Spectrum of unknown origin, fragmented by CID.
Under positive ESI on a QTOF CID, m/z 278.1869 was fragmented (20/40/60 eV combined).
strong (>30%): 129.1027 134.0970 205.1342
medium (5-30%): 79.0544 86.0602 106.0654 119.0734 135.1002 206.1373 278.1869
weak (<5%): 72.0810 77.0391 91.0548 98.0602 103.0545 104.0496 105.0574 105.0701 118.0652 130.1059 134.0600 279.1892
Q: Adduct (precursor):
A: [M+H]+
Q: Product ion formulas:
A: 205.1342 C12H17N2O+, 134.0970 C9H12N+, 129.1027 C6H13N2O+
Q: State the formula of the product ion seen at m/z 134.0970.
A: C9H12N+
Q: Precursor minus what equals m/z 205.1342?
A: C3H7NO
Q: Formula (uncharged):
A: C15H23N3O2
Q: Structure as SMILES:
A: CCc1cccc(NC(=O)CN(C)CCC(=O)NC)c1
Q: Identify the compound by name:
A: 3-({[(3-ethylphenyl)carbamoyl]methyl}(methyl)amino)-N-methylpropanamide
